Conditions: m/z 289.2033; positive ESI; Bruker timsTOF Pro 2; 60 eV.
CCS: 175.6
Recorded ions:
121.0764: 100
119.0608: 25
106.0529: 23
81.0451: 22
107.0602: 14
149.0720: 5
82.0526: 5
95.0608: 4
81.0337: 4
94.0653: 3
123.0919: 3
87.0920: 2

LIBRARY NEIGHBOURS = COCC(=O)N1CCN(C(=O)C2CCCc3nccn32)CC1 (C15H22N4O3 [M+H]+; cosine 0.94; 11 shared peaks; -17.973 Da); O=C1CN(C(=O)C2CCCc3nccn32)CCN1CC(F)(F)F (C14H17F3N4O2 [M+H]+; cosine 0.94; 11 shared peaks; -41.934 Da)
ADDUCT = [M+H]+
FORMULA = C16H24N4O
SMILES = O=C(C1CCCc2nccn21)N1CCN(CC2CC2)CC1
